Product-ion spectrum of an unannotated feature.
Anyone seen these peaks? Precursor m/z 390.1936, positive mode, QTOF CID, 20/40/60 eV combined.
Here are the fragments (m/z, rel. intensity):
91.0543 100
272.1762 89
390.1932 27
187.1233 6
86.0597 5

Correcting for [M+H]+, the parent compound comes out at 390.1936 - 1.0073 = 389.1863 Da.
Formula: C22H23N5O2, +3.0 ppm, RDBE 14 (one of 79 candidates at 10 ppm).
Annotated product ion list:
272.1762 C16H22N3O+, loss of C6H2N2O
187.1233 C12H15N2+, loss of C10H9N3O2
91.0543 C7H7+, loss of C15H17N5O2; benzyl/tropylium
86.0597 C4H8NO+, loss of C18H16N4O
Observed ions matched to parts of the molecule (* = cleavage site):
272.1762 *N1CCOCC1c1c(C)nn(Cc2ccccc2)c1C
187.1233 *c1c(C)nn(Cc2ccccc2)c1C
91.0543 *Cc1ccccc1
86.0597 *C1COCCN1*
So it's N1(C(=O)c2ccc(C#N)[nH]2)CCOCC1c1c(C)nn(Cc2ccccc2)c1C, which fits C22H23N5O2.
Without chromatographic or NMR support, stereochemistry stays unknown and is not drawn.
